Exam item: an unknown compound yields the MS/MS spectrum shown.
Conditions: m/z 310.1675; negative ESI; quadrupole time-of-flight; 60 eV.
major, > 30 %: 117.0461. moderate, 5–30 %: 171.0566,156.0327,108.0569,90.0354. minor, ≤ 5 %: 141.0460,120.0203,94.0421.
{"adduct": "[M-H]-", "formula": "C17H21N5O", "smiles": "CC(Nc1cnn(C(C)(C)C)c1)C(=O)Nc1cccc(C#N)c1"}
